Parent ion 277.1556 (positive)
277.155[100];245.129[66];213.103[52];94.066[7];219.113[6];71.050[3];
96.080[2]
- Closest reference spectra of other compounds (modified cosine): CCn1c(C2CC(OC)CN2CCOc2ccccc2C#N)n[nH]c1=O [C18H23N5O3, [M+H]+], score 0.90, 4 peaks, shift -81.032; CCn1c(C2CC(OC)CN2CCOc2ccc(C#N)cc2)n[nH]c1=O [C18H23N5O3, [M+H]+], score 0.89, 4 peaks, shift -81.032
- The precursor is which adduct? [M+H]+
- From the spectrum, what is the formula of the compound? C15H20N2O3
- Precursor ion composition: C15H21N2O3+
- SMILES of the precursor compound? COC1CN(CCOc2cccc(C#N)c2)CC1OC
- Which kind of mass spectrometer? Bruker timsTOF Pro 2
- Energy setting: 20 eV
- CCS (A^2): 168.7
